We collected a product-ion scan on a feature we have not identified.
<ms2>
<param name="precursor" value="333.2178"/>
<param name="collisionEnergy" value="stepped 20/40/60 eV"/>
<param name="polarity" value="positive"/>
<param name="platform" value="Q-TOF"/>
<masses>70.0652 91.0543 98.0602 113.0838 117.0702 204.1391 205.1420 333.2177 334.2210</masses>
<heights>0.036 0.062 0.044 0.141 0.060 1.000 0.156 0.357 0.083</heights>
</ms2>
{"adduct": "[M+H]+", "formula": "C19H28N2O3", "smiles": "N(CC1CCCO1)C(=O)C(C)N1CCOC(Cc2ccccc2)C1"}
